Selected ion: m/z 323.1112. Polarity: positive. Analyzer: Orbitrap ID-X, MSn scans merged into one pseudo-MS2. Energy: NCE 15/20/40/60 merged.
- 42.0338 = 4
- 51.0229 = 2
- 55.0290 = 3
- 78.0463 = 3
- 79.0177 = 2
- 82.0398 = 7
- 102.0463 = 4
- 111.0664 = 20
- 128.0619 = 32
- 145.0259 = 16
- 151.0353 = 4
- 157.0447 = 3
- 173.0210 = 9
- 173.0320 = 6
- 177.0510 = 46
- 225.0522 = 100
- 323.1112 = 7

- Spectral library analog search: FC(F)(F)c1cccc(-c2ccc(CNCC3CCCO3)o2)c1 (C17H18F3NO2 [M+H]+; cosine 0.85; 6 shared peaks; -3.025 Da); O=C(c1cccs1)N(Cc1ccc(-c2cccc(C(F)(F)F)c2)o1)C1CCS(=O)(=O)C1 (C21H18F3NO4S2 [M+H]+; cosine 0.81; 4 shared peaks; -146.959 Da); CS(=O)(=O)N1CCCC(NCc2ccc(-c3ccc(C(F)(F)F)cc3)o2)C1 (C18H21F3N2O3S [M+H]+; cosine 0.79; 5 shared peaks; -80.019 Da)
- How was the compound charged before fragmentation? [M+H]+
- What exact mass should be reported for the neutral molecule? 322.1041
- Molecular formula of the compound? C15H13F3N4O
- What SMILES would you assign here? C(Nc1n[nH]c(C)n1)c1ccc(-c2cccc(C(F)(F)F)c2)o1
